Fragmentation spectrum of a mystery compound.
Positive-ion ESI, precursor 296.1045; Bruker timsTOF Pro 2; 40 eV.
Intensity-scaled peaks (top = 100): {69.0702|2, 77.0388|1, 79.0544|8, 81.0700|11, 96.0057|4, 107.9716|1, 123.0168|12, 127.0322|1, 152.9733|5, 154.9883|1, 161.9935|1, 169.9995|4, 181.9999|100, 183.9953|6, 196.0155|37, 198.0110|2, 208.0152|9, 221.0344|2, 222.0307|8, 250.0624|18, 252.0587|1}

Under [M+H]+, neutral M equals 296.1045 - 1.0073 = 295.0972 Da.
Mass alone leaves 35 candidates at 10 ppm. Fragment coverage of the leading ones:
C11H16F3N3OS +2.1 ppm, 96%
C8H18ClN7OS -3.3 ppm, 94%
C11H14ClN7O +8.1 ppm, 96%
Tie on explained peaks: C11H16F3N3OS vs C11H14ClN7O. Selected C11H16F3N3OS at +2.1 ppm, RDBE 4.
The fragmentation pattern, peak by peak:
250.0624 C9H11F3N3S+, loss of ethanol (C2H6O)
222.0307 C7H7F3N3S+, loss of C4H10O
208.0152 C6H5F3N3S+, loss of C5H12O
196.0155 C5H5F3N3S+, loss of C6H12O
181.9999 C4H3F3N3S+, loss of C7H14O
169.9995 C3H3F3N3S+, loss of C8H14O
152.9733 C3F3N2S+, loss of C8H17NO
81.0700 C6H9+, loss of C5H8F3N3OS
79.0544 C6H7+, loss of C5H10F3N3OS
Pretty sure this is FC(F)(F)c1nnc(N2CCC(COCC)CC2)s1 - formula checks out as C11H16F3N3OS.
